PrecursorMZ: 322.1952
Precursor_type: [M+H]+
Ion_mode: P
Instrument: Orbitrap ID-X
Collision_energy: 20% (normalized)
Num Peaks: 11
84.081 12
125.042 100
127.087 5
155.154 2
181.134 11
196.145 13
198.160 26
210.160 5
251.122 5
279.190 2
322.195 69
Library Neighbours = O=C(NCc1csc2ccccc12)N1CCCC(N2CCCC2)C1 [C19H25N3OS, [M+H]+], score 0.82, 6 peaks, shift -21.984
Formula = C17H27N3OS
Smiles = CCc1ccc(CNC(=O)N2CCCC(N3CCCC3)C2)s1
